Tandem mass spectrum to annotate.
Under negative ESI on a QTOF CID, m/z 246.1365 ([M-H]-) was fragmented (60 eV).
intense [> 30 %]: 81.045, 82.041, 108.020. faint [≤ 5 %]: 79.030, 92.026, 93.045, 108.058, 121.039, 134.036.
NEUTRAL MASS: 247.1433
FRAGMENTS: 108.058 C5H6N3-; 108.020 C4H2N3O-; 93.045 C5H5N2-; 82.041 C3H4N3-; 81.045 C4H5N2-
FORMULA: C12H17N5O
GROUPS: amide; pyrazole
SMILES: Cc1cnn(CC(=O)Nc2ccnn2C(C)C)c1
NAME: 2-(4-methyl-1H-pyrazol-1-yl)-N-[1-(propan-2-yl)-1H-pyrazol-5-yl]acetamide
